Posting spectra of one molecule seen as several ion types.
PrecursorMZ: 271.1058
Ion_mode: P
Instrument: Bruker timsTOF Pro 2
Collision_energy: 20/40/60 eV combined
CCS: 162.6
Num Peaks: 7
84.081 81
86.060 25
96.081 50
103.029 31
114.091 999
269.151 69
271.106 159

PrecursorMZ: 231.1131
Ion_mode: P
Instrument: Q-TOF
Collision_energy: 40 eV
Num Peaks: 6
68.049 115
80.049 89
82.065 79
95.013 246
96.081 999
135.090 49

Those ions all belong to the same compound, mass 248.1166 from 271.1058 as [M+Na]+; 248.1164 from 231.1131 as [M+H-H2O]+.
Q: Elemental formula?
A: C13H16N2O3
Q: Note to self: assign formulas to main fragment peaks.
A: from the [M+Na]+ precursor, 114.091 C6H12NO+, 103.029 C6H3N2+, 96.081 C6H10N+, 84.081 C5H10N+
Q: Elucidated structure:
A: OC1CCCN(Cc2cc(-c3ccco3)on2)C1
